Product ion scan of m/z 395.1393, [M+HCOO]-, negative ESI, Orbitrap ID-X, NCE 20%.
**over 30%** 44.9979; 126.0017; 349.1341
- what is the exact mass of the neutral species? 350.1413
- Proposed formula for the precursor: C17H23N4O5S-
- What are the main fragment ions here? 349.1341 C16H21N4O3S-, 126.0017 C5H4NOS-
- Fragment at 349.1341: C16H21N4O3S-
- From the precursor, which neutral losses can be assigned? CH2O2 (formic acid from the adduct) to 349.1341
- What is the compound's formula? C16H22N4O3S
- What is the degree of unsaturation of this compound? 8
- What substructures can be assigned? amide, lactam, tertiary amine, piperidine, thiophene
- Top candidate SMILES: CN1CCC(N2CCC(NC(=O)c3ccc(C(N)=O)s3)CC2)C1=O
